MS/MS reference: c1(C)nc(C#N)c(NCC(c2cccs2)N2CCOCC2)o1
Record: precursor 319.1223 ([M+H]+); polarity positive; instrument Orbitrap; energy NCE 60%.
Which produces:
Product m/z	INTENSITY %	Ion
44.9791	5
70.0647	2	C4H8N+
79.0287	6	C4H3N2+
88.0753	25	C4H10NO+
97.0103	3	C5H5S+
104.0491	23
107.0236	7	C5H3N2O+
109.0103	100	C6H5S+
121.0103	18	C7H5S+
136.0213	40	C7H6NS+
148.0213	16	C8H6NS+
162.0007	3
163.0323	6	C8H7N2S+
